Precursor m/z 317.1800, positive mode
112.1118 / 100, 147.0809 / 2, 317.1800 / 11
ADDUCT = [M+H]+
CANDIDATE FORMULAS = C11H23F3N4O3 (+1.6 ppm), C17H24N4S (+1.8 ppm), C14H25FN4OS (-1.9 ppm), C16H29ClN2S (-4.0 ppm); 10 CHNOPSFCl formulas within 5 ppm
FORMULA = C17H24N4S
PRECURSOR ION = C17H25N4S+
RDBE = 8
NAME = 4-methyl-5-(4-methylphenyl)-4H-1,2,4-triazol-3-yl 2-(1-piperidinyl)ethyl sulfide
SMILES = Cc1ccc(-c2nnc(SCCN3CCCCC3)n2C)cc1
INSTRUMENT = Orbitrap ID-X
COLLISION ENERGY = NCE 20
